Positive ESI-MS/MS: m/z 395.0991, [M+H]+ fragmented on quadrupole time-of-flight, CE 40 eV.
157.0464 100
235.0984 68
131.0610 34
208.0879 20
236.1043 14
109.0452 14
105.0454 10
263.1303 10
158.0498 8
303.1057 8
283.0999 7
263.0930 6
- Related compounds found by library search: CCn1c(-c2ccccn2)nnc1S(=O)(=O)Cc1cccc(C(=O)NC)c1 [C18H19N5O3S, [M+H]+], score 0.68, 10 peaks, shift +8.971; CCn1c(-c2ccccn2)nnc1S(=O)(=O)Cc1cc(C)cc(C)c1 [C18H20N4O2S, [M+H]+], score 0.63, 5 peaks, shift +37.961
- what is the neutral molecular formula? C17H16F2N4O3S
- Note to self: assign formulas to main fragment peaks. 157.0464 C8H7F2O+; 109.0452 C7H6F+
- SMILES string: CCn1c(-c2ccccn2)nnc1S(=O)(=O)Cc1cccc(OC(F)F)c1
